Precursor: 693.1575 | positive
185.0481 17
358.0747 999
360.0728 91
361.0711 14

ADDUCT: [2M+Na]+
FORMULA: C14H14FN5O2S
INSTRUMENT: Bruker timsTOF Pro 2
COLLISION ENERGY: 40 eV
CCS: 248.7
